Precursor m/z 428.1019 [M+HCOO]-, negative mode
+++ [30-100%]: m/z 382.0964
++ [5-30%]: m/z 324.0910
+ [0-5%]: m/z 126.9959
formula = C20H18ClN3O3
fragments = 382.0964 C20H17ClN3O3-; 324.0910 C18H15ClN3O-; 126.9959 C6H4ClO-
rdbe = 13
smiles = CCOc1ccc(-c2cccc(NC(=O)COc3ccc(Cl)cc3)c2)nn1
instrument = Orbitrap ID-X
collision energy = NCE 20%
